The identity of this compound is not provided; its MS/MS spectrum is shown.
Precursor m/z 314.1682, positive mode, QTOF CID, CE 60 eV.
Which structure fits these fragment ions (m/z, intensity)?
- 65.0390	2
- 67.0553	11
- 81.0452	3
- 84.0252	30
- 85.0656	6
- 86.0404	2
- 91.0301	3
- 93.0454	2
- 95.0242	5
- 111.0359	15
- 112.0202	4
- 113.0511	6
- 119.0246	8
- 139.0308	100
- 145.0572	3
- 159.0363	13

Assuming [M+H]+, subtracting the adduct gives 314.1682 - 1.0073 = 313.1609 Da for the neutral.
Taking C15H21F2N3O2 from the 25 candidates at 10 ppm (+2.4 ppm error, RDBE 6).
MS2 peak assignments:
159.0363 C6H5F2N2O+, loss of C9H17NO
113.0511 C5H6FN2+, loss of C10H16FNO2
111.0359 C5H4FN2+, loss of C10H18FNO2
85.0656 C5H9O+, loss of C10H13F2N3O
67.0553 C5H7+, loss of C10H15F2N3O2
With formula C15H21F2N3O2, the structure that explains the spectrum is CC1(C)CN(C(=O)c2ccnn2CC(F)F)C2CCCC2O1.
